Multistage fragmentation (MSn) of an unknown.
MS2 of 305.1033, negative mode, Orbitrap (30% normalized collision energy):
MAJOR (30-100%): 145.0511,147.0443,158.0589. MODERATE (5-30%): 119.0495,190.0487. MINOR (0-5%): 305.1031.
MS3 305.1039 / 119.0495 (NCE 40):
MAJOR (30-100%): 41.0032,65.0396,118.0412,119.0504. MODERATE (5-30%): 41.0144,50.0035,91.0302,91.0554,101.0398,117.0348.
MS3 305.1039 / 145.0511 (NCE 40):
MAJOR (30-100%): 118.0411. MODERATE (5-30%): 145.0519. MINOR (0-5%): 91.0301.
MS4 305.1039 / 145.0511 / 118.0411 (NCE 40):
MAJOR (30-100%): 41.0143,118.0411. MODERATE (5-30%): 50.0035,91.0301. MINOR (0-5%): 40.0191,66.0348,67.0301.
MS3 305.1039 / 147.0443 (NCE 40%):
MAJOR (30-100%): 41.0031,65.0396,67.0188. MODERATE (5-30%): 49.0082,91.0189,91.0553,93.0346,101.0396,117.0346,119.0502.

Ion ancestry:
C17H13N4O2-, minus C9H6N4O gives C8H7O-
C17H13N4O2-, minus C10H8O2 gives C7H5N4-, minus CHN gives C6H4N3-
C17H13N4O2-, minus C8H6N4 gives C9H7O2-
Question: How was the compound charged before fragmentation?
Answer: [M-H]-
Question: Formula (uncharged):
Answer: C17H14N4O2
Question: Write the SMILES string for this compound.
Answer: c1coc(C(CNc2ncnc3cnccc23)c2ccco2)c1
